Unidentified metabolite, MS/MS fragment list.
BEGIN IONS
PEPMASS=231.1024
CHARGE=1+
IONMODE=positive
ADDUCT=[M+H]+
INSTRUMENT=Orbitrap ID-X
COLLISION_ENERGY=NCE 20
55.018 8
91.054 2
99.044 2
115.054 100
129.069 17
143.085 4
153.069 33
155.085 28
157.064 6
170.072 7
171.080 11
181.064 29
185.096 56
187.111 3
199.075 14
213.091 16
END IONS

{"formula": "C14H14O3", "smiles": "COC1=CC(=O)OC(C=Cc2ccccc2)C1", "name": "Kawain", "reported_from": "Piper methysticum, Piper majusculum, Piper peltatum, Piper longum and 2 more"}
